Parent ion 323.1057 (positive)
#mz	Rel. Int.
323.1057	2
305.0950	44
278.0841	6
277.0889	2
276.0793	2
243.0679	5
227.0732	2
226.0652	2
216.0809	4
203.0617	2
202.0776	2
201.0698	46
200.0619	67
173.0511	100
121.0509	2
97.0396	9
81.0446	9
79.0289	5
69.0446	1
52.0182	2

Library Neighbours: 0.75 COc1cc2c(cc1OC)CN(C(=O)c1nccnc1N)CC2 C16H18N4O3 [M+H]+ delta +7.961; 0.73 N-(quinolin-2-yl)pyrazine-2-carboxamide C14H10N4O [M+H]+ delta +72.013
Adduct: [M+H]+
Neutral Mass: 322.0978
Formula: C16H11FN6O
Neutral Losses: H2O (water) to 305.0950
Smiles: O=C(NNc1nc2cc(F)ccc2n2cccc12)c1cnccn1
Instrument: Orbitrap ID-X
Collision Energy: NCE 45
